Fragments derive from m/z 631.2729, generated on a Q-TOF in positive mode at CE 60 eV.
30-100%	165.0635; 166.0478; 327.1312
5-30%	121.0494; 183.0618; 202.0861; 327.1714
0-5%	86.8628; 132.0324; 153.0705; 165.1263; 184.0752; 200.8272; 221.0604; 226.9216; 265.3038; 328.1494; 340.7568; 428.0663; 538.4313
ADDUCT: [2M+Na]+
NEUTRAL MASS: 304.1423
FORMULA: C16H20N2O4
FRAGMENTS: 327.1312 C16H20N2NaO4+; 166.0478 C6H9NNaO3+; 165.0635 C6H10N2NaO2+
SMILES: CC(C(=O)O)C(NC(=O)CN1CCCC1=O)c1ccccc1
NAME: 2-methyl-3-[2-(2-oxopyrrolidin-1-yl)acetamido]-3-phenylpropanoic acid
